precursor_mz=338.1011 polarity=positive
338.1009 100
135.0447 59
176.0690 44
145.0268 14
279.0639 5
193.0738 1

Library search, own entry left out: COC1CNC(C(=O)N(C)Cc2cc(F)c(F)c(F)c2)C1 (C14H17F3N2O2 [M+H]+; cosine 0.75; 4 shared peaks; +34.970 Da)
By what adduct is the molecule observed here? [M+H]+
Candidate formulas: C14H15F4NO4 (+0.3 ppm), C17H14F3NO3 (+3.7 ppm), C15H19N3O2S2 (+5.8 ppm); 80 CHNOPSFCl formulas within 10 ppm
Write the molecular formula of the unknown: C17H14F3NO3
Molecular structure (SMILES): CN(Cc1cc(F)c(F)c(F)c1)C(=O)Cc1ccc2c(c1)OCO2
Which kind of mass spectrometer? Bruker timsTOF Pro 2
Which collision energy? 20 eV
